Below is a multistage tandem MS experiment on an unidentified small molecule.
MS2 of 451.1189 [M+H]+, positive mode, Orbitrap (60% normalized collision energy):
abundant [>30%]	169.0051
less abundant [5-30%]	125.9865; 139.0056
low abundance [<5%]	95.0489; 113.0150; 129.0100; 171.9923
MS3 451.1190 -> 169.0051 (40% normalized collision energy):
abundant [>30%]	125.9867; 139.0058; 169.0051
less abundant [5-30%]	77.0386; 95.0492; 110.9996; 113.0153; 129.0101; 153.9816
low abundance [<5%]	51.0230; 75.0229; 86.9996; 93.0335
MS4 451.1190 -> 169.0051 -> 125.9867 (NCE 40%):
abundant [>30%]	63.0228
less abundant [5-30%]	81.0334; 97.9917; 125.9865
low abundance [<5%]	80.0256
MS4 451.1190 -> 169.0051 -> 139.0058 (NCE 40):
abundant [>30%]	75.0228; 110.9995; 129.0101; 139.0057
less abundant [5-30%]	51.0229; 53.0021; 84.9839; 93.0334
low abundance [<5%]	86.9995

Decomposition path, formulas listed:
C22H25Cl2N2O4+ -(C14H19ClN2O2)-> C8H6ClO2+ -(C2H3O)-> C6H3ClO+
Chemical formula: C22H24Cl2N2O4
Candidate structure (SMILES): COc1ccc(Cl)cc1C(=O)N1CC(C)N(C(=O)c2cc(Cl)ccc2OC)CC1C
Which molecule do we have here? (2,5-dimethylpiperazine-1,4-diyl)bis[(5-chloro-2-methoxyphenyl)methanone]
